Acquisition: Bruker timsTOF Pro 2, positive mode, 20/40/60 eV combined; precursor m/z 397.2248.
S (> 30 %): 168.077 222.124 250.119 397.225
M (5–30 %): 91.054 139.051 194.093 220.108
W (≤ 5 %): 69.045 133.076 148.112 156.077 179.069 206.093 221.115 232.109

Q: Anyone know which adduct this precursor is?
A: [M+H]+
Q: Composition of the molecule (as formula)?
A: C22H28N4O3
Q: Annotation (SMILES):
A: COc1cc(OC)nc(N2CCC(C(=O)N(Cc3ccccc3)C3CC3)CC2)n1
Q: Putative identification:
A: N-benzyl-N-cyclopropyl-1-(4,6-dimethoxypyrimidin-2-yl)piperidine-4-carboxamide
